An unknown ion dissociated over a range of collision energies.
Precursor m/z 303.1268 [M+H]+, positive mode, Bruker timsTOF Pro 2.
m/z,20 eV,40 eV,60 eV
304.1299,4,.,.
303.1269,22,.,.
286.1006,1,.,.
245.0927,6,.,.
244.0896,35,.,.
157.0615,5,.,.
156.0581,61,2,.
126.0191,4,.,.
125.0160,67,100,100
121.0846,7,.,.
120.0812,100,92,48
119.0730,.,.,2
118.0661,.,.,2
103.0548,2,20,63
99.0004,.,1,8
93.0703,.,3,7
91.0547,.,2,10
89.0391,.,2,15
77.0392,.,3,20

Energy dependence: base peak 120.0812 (C8H10N+) at low CE -> 125.0160 (C7H6Cl+) at high CE.
Assign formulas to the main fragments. 244.0896 C15H15ClN+, 156.0581 C8H11ClN+, 125.0160 C7H6Cl+, 120.0812 C8H10N+, 103.0548 C8H7+, 91.0547 C7H7+, 89.0391 C7H5+, 77.0392 C6H5+. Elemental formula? C17H19ClN2O. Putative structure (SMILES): N(C)(Cc1ccc(Cl)cc1)C(=O)C(N)Cc1ccccc1.
